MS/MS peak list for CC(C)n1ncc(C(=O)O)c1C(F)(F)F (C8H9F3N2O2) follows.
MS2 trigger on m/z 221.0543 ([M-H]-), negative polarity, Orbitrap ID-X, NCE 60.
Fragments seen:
41.003 33
50.003 119
68.995 242 CF3-
82.066 21
85.997 206
87.005 42
92.995 279
106.003 999
108.990 52
134.009 102 C4HF3N2-
135.017 190 C4H2F3N2-
177.064 91 C7H8F3N2-
